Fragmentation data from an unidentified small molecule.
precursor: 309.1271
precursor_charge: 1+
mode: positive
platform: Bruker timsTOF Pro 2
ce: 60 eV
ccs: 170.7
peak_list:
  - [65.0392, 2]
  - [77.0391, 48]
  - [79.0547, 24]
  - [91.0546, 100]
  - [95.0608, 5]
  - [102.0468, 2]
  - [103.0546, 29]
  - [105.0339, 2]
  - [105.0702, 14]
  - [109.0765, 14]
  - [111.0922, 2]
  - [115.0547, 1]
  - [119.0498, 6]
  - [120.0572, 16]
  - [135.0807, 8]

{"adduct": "[M+H]+", "neutral_mass": "308.1195", "precursor_ion": "C15H21N2O3S+", "fragments": "120.0572 C8H8O+, 105.0702 C8H9+, 103.0546 C8H7+, 91.0546 C7H7+, 77.0391 C6H5+", "diagnostic_ions": "77.0391 = phenyl", "formula": "C15H20N2O3S", "rdbe": "7", "groups": "methoxy; benzene ring; imidazole", "smiles": "CCc1nc(C)cn1S(=O)(=O)c1cc(OC)c(C)cc1C"}
